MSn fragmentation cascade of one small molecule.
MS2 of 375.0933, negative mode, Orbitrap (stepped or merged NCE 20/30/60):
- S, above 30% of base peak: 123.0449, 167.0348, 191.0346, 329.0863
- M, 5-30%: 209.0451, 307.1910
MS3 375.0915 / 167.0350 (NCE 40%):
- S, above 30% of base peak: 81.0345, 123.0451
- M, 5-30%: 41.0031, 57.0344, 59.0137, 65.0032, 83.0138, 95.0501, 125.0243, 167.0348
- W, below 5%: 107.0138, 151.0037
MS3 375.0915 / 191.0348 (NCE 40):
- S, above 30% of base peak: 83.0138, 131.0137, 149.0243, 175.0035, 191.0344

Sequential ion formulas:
C15H19O11-, minus C7H12O7 gives C8H7O4-
C15H19O11-, minus C5H12O7 gives C10H7O4-
1. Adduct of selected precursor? [M+HCOO]-
2. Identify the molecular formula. C14H18O9
3. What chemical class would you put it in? Carbohydrates and carbohydrate conjugates
4. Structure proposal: CC(=O)c1c(O)cc(OC2OC(CO)C(O)C(O)C2O)cc1O
5. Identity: Phloracetophenone 4'-O-glucoside
6. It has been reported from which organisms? Rhododendron ferrugineum, Bursera simaruba
